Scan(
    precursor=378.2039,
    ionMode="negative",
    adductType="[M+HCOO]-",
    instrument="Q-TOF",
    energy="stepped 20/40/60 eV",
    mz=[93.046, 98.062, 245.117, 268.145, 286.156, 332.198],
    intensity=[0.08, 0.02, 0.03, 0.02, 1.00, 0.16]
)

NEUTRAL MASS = 333.2052
PRECURSOR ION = C19H28N3O5-
NEUTRAL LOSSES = CH2O2 (formic acid from the adduct) to 332.198
FORMULA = C18H27N3O3
GROUPS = amide; alcohol; pyridine; pyrrolidine
SMILES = CCOC1CC(O)(CNC(=O)C2CN(c3ccccn3)CC2C)C1
NAME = (3S,4S)-N-[(3-ethoxy-1-hydroxycyclobutyl)methyl]-4-methyl-1-(pyridin-2-yl)pyrrolidine-3-carboxamide
